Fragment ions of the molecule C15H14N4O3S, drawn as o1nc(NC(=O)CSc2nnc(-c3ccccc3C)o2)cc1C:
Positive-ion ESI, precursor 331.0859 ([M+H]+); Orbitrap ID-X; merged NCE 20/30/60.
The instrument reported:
BIG PEAKS (>30%) at m/z 119.0489.
MID-SIZE PEAKS (5-30%) at m/z 331.0855 [C15H15N4O3S+]	173.0709	159.0552 [C9H7N2O+]	139.0500 [C6H7N2O2+]	117.0569	116.0491	91.0539 [C7H7+].
